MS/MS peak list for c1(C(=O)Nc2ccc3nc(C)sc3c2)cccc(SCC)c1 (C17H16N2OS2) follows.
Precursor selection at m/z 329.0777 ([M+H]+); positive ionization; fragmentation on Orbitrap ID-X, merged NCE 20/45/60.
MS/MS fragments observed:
strong (>30%): 329.0774 [C17H17N2OS2+] 137.0051 [C7H5OS+]
medium (5-30%): 300.0383 [C15H12N2OS2+] 165.0365 [C9H9OS+] 135.9973 [C7H4OS+] 191.0269 [C9H7N2OS+] 166.0316 [C8H8NOS+]
weak (<5%): 109.0103 [C6H5S+]
